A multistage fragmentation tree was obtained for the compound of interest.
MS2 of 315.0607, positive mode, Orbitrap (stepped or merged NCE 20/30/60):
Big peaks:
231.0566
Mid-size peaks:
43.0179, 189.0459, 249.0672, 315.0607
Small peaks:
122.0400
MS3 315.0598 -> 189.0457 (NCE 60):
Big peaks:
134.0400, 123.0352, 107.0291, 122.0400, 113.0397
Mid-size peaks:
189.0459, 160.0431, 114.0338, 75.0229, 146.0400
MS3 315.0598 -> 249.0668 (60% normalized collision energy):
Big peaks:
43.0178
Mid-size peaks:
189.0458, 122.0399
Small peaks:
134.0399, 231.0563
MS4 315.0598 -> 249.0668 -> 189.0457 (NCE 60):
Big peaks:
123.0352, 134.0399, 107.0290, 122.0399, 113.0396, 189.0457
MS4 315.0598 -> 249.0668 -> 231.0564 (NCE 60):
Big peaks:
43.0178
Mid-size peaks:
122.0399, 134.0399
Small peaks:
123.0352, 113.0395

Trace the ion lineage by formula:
C16H12FN2O2S+ -(C6H6OS)-> C10H6FN2O+
{"adduct": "[M+H]+", "formula": "C16H11FN2O2S", "smiles": "CC(=O)c1nn(-c2ccc(F)cc2)cc1C(=O)c1cccs1"}
